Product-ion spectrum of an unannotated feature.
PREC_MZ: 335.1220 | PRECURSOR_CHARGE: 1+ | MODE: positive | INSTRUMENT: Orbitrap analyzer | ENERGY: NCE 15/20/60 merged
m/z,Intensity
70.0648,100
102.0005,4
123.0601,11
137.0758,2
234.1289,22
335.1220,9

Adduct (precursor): [M+H]+. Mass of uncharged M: 334.1151. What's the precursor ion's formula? C17H20FN2O2S+. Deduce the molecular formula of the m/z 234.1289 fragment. C14H17FNO+. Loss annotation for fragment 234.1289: C3H3NOS. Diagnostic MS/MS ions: 70.0648 = pyrrolinium (proline/pyrrolidine immonium). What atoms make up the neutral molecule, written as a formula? C17H19FN2O2S. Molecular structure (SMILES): Cc1ccc(CCC(=O)N2CCC(Oc3nccs3)C2)cc1F.
